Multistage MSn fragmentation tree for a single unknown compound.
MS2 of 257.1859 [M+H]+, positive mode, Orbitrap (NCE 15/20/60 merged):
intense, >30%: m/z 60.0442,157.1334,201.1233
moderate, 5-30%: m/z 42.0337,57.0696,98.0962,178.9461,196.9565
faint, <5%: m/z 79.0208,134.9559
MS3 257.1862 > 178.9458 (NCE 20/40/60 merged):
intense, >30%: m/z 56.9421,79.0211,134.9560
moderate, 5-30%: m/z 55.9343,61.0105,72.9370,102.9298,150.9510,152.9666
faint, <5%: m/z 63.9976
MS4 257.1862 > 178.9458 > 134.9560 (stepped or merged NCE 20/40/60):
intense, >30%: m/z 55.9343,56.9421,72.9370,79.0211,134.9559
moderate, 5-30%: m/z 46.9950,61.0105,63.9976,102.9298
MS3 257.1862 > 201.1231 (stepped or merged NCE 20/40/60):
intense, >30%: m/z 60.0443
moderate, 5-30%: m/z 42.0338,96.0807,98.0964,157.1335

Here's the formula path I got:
C13H25N2O3+ -(C4H8)-> C9H17N2O3+
Formula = C13H24N2O3
Smiles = CC(C)(C)OC(=O)N1CCC2(CC1)CC(N)CO2
